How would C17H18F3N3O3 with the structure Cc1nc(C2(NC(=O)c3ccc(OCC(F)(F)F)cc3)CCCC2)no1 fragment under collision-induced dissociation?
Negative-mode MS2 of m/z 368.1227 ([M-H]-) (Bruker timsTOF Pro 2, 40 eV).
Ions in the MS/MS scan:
-----
• 83.0252 1000 "C3H3N2O-"
• 93.0337 61 "C6H5O-"
• 120.0210 161
• 148.0879 68 "C8H10N3-"
• 150.0427 348 "C7H6N2O2-"
• 174.0697 62
• 225.0913 263
• 252.0781 55 "C14H10N3O2-"
-----
Collision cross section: 190.9
